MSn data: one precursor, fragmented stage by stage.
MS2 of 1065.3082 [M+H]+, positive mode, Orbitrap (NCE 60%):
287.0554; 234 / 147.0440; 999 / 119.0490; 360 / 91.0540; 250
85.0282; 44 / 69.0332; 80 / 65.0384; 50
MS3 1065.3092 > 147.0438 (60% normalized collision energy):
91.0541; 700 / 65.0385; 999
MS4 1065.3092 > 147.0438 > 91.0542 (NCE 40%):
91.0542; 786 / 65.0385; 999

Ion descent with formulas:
C48H57O27+ -(C39H50O25)-> C9H7O2+ -(C2O2)-> C7H7+
1. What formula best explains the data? C48H56O27
2. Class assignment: Phenylpropanoids and polyketides > Flavonoids > Flavonoid glycosides
3. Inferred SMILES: C1(Oc2cc(O)c3c(=O)c(OC4OC(CO)C(O)C(O)C4OC4OC(C)C(O)C(O)C4O)c(-c4ccc(O)cc4)oc3c2)OC(CO)C(O)C(OC2OC(CO)C(O)C(O)C2O)C1OC(=O)C=Cc1ccc(O)cc1
4. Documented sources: Allium ursinum
